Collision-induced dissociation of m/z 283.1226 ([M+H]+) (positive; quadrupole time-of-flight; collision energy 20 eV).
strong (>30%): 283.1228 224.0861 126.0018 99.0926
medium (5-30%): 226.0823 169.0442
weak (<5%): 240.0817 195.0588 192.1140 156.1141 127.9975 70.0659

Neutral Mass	282.1150
Formula	C12H18N4O2S
Rdbe	6
Groups	amide; tertiary amine; piperazine
Name	N-methyl-2-[4-(3-methyl-1,2-thiazole-4-carbonyl)piperazin-1-yl]acetamide
Smiles	C1CN(CC(=O)NC)CCN1C(=O)c1csnc1C
